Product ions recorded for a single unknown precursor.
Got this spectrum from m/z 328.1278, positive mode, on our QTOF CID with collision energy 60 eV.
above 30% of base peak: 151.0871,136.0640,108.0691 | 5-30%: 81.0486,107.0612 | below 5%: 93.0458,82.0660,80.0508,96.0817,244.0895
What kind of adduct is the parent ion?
[M+H]+
Molecular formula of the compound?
C15H16F3N3O2
Report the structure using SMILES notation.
CC(C)c1cc(C(=O)Nc2cc(F)ccc2OC(F)F)nn1C
